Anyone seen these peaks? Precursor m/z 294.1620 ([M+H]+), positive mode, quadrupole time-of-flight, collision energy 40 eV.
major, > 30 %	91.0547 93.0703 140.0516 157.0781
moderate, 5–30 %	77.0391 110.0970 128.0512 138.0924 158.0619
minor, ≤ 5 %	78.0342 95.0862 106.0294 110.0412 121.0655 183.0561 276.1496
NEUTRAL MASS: 293.1540
CANDIDATE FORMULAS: C15H20FN3O2 (+2.6 ppm), C18H19N3O (+6.5 ppm), C10H20F5N3O (+7.1 ppm), C10H18F3N7 (-9.7 ppm); 15 CHNOPSFCl formulas within 10 ppm
FORMULA: C15H20FN3O2
PRECURSOR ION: C15H21FN3O2+
FRAGMENTS: 157.0781 C7H10FN2O+, 140.0516 C7H7FNO+, 128.0512 C6H7FNO+, 110.0970 C7H12N+, 93.0703 C7H9+, 91.0547 C7H7+, 77.0391 C6H5+
SMILES: COc1ccnc(CNC(=O)C2CC3CC(N)C3C2)c1F
